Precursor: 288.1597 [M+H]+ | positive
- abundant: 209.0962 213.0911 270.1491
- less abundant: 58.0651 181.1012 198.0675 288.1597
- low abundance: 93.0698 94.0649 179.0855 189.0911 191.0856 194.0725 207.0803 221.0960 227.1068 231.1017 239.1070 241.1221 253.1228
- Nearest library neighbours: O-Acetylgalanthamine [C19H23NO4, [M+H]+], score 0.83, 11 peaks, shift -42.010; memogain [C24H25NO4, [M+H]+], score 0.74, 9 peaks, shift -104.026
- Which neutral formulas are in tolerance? C9H23ClFN5O2 (0.0 ppm), C17H21NO3 (+1.0 ppm), C10H21N7OS (-1.4 ppm), C7H19F2N7O3 (+2.4 ppm), C11H22N5O2P (+4.6 ppm); 10 CHNOPSFCl formulas within 5 ppm
- Chemical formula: C17H21NO3
- Annotated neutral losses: H2O (water) to 270.1491
- Can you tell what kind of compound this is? Alkaloids and derivatives > Amaryllidaceae alkaloids > Galanthamine-type amaryllidaceae alkaloids
- How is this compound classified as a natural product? Alkaloids; Tyrosine alkaloids; Amarylidaceae alkaloids
- Which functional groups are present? alcohol, methoxy, tertiary amine, benzene ring
- Deduced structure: COc1ccc2c3c1OC1CC(O)C=CC31CCN(C)C2
- Molecule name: Epigalantamine
- Instrument: Orbitrap ID-X
- Collision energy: NCE 30
